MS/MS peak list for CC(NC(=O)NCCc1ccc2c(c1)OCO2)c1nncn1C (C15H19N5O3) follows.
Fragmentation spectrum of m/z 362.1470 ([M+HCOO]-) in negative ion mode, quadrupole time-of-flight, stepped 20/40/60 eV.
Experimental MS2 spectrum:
**>30%** 168.0891 [C6H10N5O-]
**5-30%** 204.0981,315.1295
**<5%** 90.0335,169.0860,169.1208
CCS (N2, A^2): 186.1
